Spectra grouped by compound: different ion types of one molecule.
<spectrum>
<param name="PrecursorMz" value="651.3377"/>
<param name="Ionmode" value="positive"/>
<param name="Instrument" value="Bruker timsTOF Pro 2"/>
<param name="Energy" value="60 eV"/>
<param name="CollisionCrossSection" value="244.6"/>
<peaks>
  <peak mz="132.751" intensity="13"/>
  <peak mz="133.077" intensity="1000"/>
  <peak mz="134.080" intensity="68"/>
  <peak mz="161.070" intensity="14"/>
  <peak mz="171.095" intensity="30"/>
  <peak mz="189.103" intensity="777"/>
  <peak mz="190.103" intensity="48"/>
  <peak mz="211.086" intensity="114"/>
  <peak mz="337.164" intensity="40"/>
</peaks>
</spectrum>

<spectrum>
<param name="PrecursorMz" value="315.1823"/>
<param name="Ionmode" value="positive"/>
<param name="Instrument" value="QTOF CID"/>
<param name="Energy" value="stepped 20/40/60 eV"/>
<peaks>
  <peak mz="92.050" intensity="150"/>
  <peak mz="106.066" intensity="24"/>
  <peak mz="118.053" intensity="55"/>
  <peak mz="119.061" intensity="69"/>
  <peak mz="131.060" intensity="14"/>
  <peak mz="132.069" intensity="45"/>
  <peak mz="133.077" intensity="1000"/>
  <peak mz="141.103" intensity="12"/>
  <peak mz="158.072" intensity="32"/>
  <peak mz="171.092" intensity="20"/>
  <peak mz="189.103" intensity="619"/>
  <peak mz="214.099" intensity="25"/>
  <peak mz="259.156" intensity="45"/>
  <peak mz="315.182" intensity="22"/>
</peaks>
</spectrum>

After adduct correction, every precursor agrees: 314.1742 from 651.3377 as [2M+Na]+, 314.1750 from 315.1823 as [M+H]+.
What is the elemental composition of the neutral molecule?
C17H22N4O2
For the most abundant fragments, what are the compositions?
from the [M+H]+ precursor, 189.103 C11H13N2O+, 133.077 C8H9N2+, 119.061 C7H7N2+, 118.053 C7H6N2+, 92.050 C6H6N+
Which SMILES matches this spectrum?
CC1CN(Cc2noc(C(C)(C)C)n2)c2ccccc2NC1=O
